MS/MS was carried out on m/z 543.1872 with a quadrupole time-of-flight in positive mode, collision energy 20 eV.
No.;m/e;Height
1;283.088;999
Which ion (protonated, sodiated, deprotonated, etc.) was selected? [2M+Na]+. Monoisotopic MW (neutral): 260.0983. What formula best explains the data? C14H16N2OS. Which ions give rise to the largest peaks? 283.088 C14H16N2NaOS+.
